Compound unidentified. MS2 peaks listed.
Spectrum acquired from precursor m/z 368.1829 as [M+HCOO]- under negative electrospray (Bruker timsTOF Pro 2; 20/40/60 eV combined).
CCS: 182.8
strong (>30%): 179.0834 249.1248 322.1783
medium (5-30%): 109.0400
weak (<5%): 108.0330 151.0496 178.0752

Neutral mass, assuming [M+HCOO]-: 368.1829 - 44.9982 = 323.1847 Da.
Accurate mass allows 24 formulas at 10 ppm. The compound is C16H25N3O4 (+0.6 ppm, 6 rings plus double bonds).
Subformula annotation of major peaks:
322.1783 C16H24N3O4-, loss of formic acid from the adduct (CH2O2)
249.1248 C13H17N2O3-, loss of C4H9NO3
179.0834 C9H11N2O2-, loss of C8H15NO4
109.0400 C5H5N2O-, loss of C12H21NO5
108.0330 C5H4N2O-, loss of C12H22NO5
Each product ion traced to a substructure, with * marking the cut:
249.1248 *C1(O)CCCN(C(=O)c2c(C)noc2C(C)C)C1
Verdict: CC(C)c1onc(C)c1C(=O)N1CCCC(O)(CC(=O)NC)C1 (formula C16H25N3O4).
